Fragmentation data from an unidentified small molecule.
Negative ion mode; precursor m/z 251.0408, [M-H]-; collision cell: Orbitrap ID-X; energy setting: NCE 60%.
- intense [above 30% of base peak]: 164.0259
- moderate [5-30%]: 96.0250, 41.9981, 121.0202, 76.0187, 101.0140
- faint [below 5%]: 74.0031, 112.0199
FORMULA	C10H9FN4OS
SMILES	CCc1nnc(NC(=O)c2ccc(F)nc2)s1
